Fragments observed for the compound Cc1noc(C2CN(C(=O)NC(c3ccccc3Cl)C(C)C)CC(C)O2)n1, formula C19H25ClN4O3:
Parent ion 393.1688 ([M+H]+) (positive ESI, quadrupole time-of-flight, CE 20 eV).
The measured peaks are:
strong (>30%): 125.016 [C7H6Cl+] 167.063 [C10H12Cl+] 184.109 [C8H14N3O2+] 210.088 [C9H12N3O3+] 227.114 [C9H15N4O3+]
medium (5-30%): 393.169 [C19H26ClN4O3+]
weak (<5%): 100.077 [C5H10NO+] 139.032
CCS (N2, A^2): 187.2
